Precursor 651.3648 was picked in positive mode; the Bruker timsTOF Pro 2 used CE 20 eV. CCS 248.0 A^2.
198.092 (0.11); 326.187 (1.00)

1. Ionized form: [2M+H]+
2. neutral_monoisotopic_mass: 325.1790
3. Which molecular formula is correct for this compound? C19H23N3O2
4. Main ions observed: 326.187 C19H24N3O2+; 198.092 C13H12NO+
5. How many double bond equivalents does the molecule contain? 10
6. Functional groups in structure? amide, lactam, benzene ring
7. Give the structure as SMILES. CC1NC(=O)CCC1NC(=O)c1cccn1CCc1ccccc1
